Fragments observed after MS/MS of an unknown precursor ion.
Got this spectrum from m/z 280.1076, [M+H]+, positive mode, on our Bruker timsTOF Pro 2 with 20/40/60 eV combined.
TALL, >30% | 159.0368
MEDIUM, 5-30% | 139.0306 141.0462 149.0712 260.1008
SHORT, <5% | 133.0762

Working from [M+H]+: M = 280.1076 - 1.0073 = 279.1003 Da.
Entry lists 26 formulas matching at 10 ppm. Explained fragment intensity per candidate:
C11H13F4N3O +3.0 ppm, 100%
C9H10FN9O +3.9 ppm, 100%
C13H14FN3O3 -5.7 ppm, 100%
Tie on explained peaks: C11H13F4N3O vs C9H10FN9O. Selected C11H13F4N3O at +3.0 ppm, RDBE 5.
Formulas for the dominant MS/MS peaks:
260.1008 C11H13F3N3O+, loss of hydrogen fluoride (FH)
159.0368 C6H5F2N2O+, loss of C5H9F2N
149.0712 C8H9N2O+, loss of C3H5F4N
141.0462 C6H6FN2O+, loss of C5H8F3N
139.0306 C6H4FN2O+, loss of C5H10F3N
Cleavage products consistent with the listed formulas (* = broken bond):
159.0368 *C(=O)c1cnn(C)c1C(F)F
Conclusion: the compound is FC(F)c1c(C(=O)N(CC(F)F)C2CC2)cnn1C, formula C11H13F4N3O.
